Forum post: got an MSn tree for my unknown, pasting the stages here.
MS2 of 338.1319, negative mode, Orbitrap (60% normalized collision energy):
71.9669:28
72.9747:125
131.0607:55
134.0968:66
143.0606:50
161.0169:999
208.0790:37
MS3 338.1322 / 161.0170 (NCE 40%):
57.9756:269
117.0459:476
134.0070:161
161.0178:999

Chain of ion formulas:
C19H20N3OS-, minus C11H15NO gives C8H5N2S-
What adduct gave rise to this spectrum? [M-H]-. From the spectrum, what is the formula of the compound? C19H21N3OS. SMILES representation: Cc1cc(C)c(NC(=O)CSCc2nc3ccccc3[nH]2)c(C)c1.
